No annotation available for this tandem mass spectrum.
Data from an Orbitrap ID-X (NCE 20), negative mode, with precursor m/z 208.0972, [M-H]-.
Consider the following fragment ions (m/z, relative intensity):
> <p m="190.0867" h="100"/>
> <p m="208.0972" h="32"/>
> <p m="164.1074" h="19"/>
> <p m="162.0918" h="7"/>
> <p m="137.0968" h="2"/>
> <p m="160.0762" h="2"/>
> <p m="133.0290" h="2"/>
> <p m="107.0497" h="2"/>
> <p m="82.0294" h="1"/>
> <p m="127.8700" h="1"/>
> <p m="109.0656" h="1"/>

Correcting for [M-H]-, the parent compound comes out at 208.0972 + 1.0073 = 209.1045 Da.
4 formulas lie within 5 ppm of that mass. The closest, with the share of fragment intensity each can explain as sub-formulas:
C6H16ClN5O +0.7 ppm, 0%
C5H16N5O2P +1.5 ppm, 3%
C9H17F2NS -2.4 ppm, 0%
C11H15NO3 -3.4 ppm, 99%
Given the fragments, C11H15NO3 is the most plausible formula (-3.4 ppm; RDBE 5).
Sub-formulas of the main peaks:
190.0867 C11H12NO2-, loss of water (H2O)
164.1074 C10H14NO-, loss of carbon dioxide (CO2)
162.0918 C10H12NO-, loss of formic acid (or H2O + CO) (CH2O2)
Likely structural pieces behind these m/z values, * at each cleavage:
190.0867 *C(=O)C1CC=CCC1C(=O)NC1CC1
164.1074 *C1CC=CCC1C(=O)NC1CC1
162.0918 *C1CC=CCC1C(=O)NC1CC1
The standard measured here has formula C11H15NO3 and structure O=C(O)C1CC=CCC1C(=O)NC1CC1.
